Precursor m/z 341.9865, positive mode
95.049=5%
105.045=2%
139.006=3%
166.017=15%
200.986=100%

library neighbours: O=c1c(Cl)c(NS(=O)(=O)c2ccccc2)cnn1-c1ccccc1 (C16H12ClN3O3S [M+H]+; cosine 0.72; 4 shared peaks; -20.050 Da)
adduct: [M+H]+
formula: C13H9Cl2N3O2S
rdbe: 10
groups: sulfonamide; benzene ring; imidazole; aryl chloride
name: N-(5,6-dichloro-1H-benzimidazol-2-yl)benzenesulfonamide
smiles: O=S(=O)(Nc1nc2cc(Cl)c(Cl)cc2[nH]1)c1ccccc1
instrument: Orbitrap ID-X
collision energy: NCE 60%
